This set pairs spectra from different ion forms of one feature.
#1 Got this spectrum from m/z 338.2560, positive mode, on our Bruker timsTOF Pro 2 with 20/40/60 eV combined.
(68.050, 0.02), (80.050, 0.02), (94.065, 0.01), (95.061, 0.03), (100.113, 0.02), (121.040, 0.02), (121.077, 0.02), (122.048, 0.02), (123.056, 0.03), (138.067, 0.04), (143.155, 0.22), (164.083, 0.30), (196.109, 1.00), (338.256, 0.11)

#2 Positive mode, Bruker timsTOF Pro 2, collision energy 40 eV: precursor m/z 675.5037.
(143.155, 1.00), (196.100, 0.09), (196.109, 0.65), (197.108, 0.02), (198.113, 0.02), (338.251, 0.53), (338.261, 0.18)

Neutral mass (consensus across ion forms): 337.2487 from 338.2560 as [M+H]+, 337.2482 from 675.5037 as [2M+H]+
{"formula": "C17H31N5O2", "fragments": "from the [2M+H]+ precursor, 196.109 C9H14N3O2+, 143.155 C8H19N2+", "smiles": "C(COC)n1nc(C)c(NC(=O)N2CCN(C)CC2C(C)C)c1C"}
